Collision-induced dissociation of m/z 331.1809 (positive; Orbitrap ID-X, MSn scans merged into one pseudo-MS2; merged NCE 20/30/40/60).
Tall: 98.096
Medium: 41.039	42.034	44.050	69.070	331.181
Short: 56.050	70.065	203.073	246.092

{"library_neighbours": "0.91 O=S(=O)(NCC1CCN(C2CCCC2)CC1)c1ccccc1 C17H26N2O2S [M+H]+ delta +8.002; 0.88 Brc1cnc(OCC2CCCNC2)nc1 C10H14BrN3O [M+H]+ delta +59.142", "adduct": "[M+H]+", "formula": "C22H22N2O", "fragments": "98.096 C6H12N+; 69.070 C5H9+; 42.034 C2H4N+", "smiles": "CC1CCCN1CCc1cc2cc(-c3ccc(C#N)cc3)ccc2o1"}
